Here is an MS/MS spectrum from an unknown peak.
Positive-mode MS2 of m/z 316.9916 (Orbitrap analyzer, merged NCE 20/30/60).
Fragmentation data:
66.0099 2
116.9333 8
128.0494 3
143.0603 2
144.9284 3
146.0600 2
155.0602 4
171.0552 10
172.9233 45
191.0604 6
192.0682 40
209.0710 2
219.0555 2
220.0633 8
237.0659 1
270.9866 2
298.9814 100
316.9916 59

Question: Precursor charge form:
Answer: [M+H]+
Question: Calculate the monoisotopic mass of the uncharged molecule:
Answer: 315.9847
Question: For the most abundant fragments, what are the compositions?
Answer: 298.9814 C14H8BrN2O+, 220.0633 C14H8N2O+, 192.0682 C13H8N2+, 191.0604 C13H7N2+, 172.9233 C5H2BrO2+, 171.0552 C10H7N2O+, 155.0602 C10H7N2+, 116.9333 C3H2Br+
Question: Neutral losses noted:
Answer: H2O (water) to 298.9814
Question: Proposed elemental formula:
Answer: C14H9BrN2O2
Question: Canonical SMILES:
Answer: n1cccc2cccc(NC(=O)c3ccc(Br)o3)c12
